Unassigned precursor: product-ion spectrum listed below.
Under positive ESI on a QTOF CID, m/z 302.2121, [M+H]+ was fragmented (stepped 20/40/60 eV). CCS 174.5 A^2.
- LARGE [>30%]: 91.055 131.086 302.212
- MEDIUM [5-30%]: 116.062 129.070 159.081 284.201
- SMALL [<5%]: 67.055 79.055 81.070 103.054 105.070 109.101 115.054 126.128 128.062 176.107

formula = C19H27NO2
smiles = C1CC1(C(=O)NCC1CCCC(CO)C1)c1ccccc1C
